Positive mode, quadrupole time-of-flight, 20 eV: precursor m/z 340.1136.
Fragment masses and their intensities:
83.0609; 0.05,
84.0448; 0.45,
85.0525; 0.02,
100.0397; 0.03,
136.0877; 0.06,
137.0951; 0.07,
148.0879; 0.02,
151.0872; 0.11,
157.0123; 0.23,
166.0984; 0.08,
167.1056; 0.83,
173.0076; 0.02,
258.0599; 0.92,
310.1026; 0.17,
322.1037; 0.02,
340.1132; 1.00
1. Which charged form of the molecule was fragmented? [M+H]+
2. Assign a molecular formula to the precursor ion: C15H19FN3O3S+
3. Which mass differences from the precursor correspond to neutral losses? CH2O (formaldehyde) to 310.1026
4. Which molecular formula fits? C15H18FN3O3S
5. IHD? 8
6. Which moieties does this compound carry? sulfonamide; benzene ring; pyrazole; aryl fluoride
7. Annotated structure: c1(F)ccc(C)cc1S(=O)(=O)NC1CCOC1c1cnn(C)c1
